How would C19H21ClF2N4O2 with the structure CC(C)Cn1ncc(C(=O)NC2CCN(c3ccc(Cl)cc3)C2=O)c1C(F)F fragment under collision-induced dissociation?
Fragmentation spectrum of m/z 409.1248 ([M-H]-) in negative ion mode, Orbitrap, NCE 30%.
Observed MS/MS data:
peak_mz  Rel. Int.
117.0267  32
133.0768  27
153.0830  10
159.0434  14
160.0513  9
171.9968  7
172.0514  9
173.0891  72
179.0378  48
194.0374  67
206.1098  10
216.1139  30
235.0278  80
341.1176  16
369.1127  100
409.1255  25
